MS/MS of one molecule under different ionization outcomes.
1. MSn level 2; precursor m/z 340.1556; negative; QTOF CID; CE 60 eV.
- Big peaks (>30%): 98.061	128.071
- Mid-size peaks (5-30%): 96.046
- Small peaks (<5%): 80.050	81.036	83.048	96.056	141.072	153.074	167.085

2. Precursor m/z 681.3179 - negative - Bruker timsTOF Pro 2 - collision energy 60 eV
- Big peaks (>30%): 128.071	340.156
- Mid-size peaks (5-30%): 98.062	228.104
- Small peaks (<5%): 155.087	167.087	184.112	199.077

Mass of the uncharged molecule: 341.1629 from 340.1556 as [M-H]-; 341.1626 from 681.3179 as [2M-H]-.
Q: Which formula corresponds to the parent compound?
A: C20H23NO4
Q: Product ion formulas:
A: from the [2M-H]- precursor, 340.156 C20H22NO4-, 228.104 C14H14NO2-, 155.087 C12H11-, 128.071 C6H10NO2-, 98.062 C5H8NO-
Q: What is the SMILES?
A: O=C(O)C(CNC(=O)C1CCCOC1)Cc1ccc2ccccc2c1
